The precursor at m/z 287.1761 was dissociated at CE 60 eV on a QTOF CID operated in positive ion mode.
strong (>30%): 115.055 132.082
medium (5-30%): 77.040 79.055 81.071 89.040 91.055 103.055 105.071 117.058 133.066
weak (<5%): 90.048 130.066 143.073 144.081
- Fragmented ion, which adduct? [M+H-H2O]+
- Monoisotopic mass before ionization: 304.1787
- Possible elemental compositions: C10H24N8OS (0.0 ppm), C17H24N2O3 (+2.3 ppm), C17H27ClF2 (+8.1 ppm); 15 CHNOPSFCl formulas within 10 ppm
- Candidate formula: C17H24N2O3
- Assign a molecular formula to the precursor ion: C17H23N2O2+
- Top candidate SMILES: CC(C)CCC(=O)NCC(=O)NC1c2ccccc2CC1O
